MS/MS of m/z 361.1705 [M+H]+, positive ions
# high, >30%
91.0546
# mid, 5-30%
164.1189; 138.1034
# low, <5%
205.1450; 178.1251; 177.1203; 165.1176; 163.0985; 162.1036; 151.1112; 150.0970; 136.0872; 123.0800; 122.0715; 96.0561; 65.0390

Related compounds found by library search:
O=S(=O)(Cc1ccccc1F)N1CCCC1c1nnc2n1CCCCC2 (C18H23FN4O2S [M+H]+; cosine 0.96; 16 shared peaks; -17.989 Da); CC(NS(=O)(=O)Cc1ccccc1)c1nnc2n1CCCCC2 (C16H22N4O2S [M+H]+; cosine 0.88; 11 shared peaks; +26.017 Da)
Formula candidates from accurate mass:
C18H24N4O2S (+3.4 ppm), C10H29ClN8S2 (-3.6 ppm), C13H22F2N8S (-6.7 ppm), C18H27F2O3P (-9.3 ppm); 73 CHNOPSFCl formulas within 10 ppm
Empirical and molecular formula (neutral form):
C18H24N4O2S
Formula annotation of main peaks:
164.1189 C9H14N3+, 163.0985 C8H11N4+, 138.1034 C7H12N3+, 96.0561 C4H6N3+, 91.0546 C7H7+
Determine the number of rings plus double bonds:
9
Deduced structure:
n1nc2n(c1C1CCCN1S(=O)(=O)Cc1ccccc1)CCCCC2
Instrument:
Bruker timsTOF Pro 2
Which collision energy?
60 eV
CCS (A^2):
178.8
